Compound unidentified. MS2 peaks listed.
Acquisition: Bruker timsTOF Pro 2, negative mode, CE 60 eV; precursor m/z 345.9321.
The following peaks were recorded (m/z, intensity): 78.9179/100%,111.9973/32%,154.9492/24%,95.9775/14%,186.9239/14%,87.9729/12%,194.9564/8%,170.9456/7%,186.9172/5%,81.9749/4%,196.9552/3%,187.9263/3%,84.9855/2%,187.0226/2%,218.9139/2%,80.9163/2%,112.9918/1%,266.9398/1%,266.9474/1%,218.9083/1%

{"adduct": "[M-H]-", "formula": "C10H10BrN3O2S2", "groups": "sulfonamide; thioether; benzene ring; pyrazole; aryl bromide", "name": "4-bromo-N-[4-(methylsulfanyl)-1H-pyrazol-3-yl]benzene-1-sulfonamide", "smiles": "n1[nH]cc(SC)c1NS(=O)(=O)c1ccc(Br)cc1"}
